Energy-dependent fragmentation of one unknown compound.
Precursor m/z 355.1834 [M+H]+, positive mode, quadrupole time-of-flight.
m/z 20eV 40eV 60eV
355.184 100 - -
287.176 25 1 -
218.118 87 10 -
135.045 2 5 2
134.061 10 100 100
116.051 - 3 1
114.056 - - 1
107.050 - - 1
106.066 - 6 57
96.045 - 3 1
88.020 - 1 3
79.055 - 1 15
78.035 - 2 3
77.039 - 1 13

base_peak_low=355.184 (C18H25F2N2O3+); base_peak_high=134.061 (C8H8NO+)
Chemical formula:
C18H24F2N2O3
Deduced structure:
C(=O)(CC(C)C)Nc1ccc(C(=O)N2CCC(OC(F)F)C2)cc1C
